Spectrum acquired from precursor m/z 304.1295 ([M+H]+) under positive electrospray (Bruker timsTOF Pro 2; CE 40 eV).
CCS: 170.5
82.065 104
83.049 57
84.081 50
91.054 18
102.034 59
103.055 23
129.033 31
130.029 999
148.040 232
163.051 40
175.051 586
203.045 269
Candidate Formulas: C15H17N3O4 (+1.0 ppm), C15H17F4NO (-7.9 ppm), C10H23FNO6P (-8.2 ppm); 37 CHNOPSFCl formulas within 10 ppm
Formula: C15H17N3O4
Fragments: 203.045 C10H7N2O3+; 175.051 C9H7N2O2+; 163.051 C8H7N2O2+; 84.081 C5H10N+; 83.049 C5H7O+; 82.065 C5H8N+
Groups: amide, benzene ring
Smiles: O=C(Cn1[nH]c(=O)c2ccccc2c1=O)NCC1CCOC1
Name: 2-(1,4-dioxo-1,2,3,4-tetrahydrophthalazin-2-yl)-N-[(oxolan-3-yl)methyl]acetamide
